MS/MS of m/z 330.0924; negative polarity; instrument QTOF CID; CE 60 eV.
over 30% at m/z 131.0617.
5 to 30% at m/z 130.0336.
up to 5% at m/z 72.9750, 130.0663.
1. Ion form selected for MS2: [M-H]-
2. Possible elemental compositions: C16H17N3O3S (+1.9 ppm), C21H14FNO2 (-3.6 ppm), C12H23ClFNO4S (-7.1 ppm); 68 CHNOPSFCl formulas within 10 ppm
3. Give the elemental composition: C16H17N3O3S
4. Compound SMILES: N(C(=O)CSc1nc(O)cc(=O)n1-c1ccccc1C)C1CC1
